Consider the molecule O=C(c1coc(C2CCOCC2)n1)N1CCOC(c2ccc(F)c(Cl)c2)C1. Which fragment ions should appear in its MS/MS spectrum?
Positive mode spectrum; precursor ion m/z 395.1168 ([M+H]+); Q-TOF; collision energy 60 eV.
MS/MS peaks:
strong (>30%): 77.039 94.066 96.081 106.065 122.060 134.055 143.006 146.053 148.056 150.055 152.071
medium (5-30%): 79.055 124.076 133.045 162.072 180.066
Ion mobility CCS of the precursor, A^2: 198.0
